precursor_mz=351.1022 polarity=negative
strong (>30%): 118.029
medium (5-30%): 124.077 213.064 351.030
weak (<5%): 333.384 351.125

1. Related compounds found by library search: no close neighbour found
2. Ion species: [M+HCOO]-
3. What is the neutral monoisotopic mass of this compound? 306.1038
4. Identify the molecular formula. C15H18N2O3S
5. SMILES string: C(=O)(COc1ccc(C#N)cc1)N1CC(C)S(=O)C(C)C1
6. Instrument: Bruker timsTOF Pro 2
7. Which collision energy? 20 eV
8. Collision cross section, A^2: 193.7
